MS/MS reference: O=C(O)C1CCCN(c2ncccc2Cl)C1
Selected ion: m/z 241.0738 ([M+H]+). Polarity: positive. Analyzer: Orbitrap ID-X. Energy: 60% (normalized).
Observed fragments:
mz_array <- c(141.022, 167.037, 130.006, 155.037, 67.054, 195.069, 153.022, 131.061, 129.022, 53.039, 65.039, 55.054, 128.026, 102.970, 132.068, 41.039, 111.995, 157.016)
intensity_array <- c(100, 94, 82, 45, 42, 30, 24, 21, 11, 8, 7, 7, 7, 6, 6, 5, 5, 5)
label <- c("C6H6ClN2+", "C8H8ClN2+", NA, "C7H8ClN2+", "C5H7+", "C10H12ClN2+", "C7H6ClN2+", "C8H7N2+", "C5H6ClN2+", "C4H5+", "C5H5+", "C4H7+", NA, NA, "C8H8N2+", "C3H5+", "C5H3ClN+", NA)
